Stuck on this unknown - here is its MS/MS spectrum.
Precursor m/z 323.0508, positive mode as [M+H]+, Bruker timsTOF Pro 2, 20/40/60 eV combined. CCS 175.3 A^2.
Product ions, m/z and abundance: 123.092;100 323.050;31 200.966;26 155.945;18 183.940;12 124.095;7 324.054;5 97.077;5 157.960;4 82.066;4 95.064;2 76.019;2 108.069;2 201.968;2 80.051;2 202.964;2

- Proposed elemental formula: C13H15BrN4O
- Write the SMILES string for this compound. Cc1c(C(C)NC(=O)c2cncc(Br)c2)cnn1C
- Molecule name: 5-bromo-N-[1-(1,5-dimethyl-1H-pyrazol-4-yl)ethyl]pyridine-3-carboxamide
